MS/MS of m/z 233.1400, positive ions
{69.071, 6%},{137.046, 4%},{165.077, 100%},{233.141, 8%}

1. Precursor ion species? [M+H-H2O]+
2. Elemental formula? C12H18N4O2
3. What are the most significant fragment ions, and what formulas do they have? 165.077 C7H9N4O+, 137.046 C5H5N4O+, 69.071 C5H9+
4. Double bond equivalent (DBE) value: 6
5. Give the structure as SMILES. CCn1ncc2c(=O)n(CCC(C)(C)O)cnc21
6. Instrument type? Bruker timsTOF Pro 2
7. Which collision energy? 20 eV
8. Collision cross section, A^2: 155.6
